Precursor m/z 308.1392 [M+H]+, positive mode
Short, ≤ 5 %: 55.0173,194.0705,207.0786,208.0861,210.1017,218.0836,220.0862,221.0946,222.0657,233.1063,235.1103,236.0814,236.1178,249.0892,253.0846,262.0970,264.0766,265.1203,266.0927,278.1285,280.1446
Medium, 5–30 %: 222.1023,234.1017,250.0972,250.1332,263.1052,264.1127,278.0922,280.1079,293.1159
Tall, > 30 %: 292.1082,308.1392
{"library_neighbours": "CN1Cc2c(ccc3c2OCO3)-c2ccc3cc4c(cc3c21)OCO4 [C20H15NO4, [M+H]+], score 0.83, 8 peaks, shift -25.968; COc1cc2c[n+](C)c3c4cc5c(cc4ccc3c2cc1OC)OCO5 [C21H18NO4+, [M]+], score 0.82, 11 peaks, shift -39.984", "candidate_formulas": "C10H18F5N3O2 (0.0 ppm), C18H17N3O2 (-0.5 ppm), C15H18FN3O3 (-4.2 ppm); 16 CHNOPSFCl formulas within 5 ppm", "formula": "C18H17N3O2", "fragments": "293.1159 C17H15N3O2+, 292.1082 C17H14N3O2+, 280.1079 C16H14N3O2+, 278.0922 C16H12N3O2+, 250.1332 C16H16N3+, 250.0972 C15H12N3O+, 234.1017 C15H12N3+, 222.1023 C14H12N3+", "neutral_losses": "CH3 (a methyl radical) to 293.1159, C2H4 (ethylene) to 280.1079", "smiles": "CC1CCCc2c1nc(N)c(C#N)c2-c1ccc2c(c1)OCO2", "instrument": "Orbitrap ID-X", "collision_energy": "NCE 60"}
